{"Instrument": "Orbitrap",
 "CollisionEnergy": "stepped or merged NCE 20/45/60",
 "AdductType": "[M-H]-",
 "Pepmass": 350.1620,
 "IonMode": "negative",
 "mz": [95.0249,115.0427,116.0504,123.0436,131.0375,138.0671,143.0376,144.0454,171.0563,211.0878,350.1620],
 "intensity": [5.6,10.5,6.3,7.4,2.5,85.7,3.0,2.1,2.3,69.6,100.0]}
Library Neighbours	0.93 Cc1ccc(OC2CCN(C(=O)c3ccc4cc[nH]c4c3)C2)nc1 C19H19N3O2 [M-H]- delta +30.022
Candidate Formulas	C15H26FNO7 (-0.2 ppm), C11H22F5N5O2 (-0.3 ppm), C19H21N5O2 (-0.7 ppm), C16H25ClF3N3 (+1.0 ppm); 19 CHNOPSFCl formulas within 5 ppm
Formula	C19H21N5O2
Fragments	211.0878 C13H11N2O-, 143.0376 C9H5NO-, 138.0671 C6H8N3O-, 123.0436 C5H5N3O-, 116.0504 C8H6N-, 115.0427 C8H5N-, 95.0249 C4H3N2O-
Rdbe	12
Groups	amide; benzene ring; indole; pyrrolidine
Smiles	CN(C)c1cncc(OC2CCN(C(=O)c3ccc4[nH]ccc4c3)C2)n1
